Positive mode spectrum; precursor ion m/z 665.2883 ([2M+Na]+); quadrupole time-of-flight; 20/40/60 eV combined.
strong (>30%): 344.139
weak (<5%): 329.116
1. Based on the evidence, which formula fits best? C16H20FN3O3
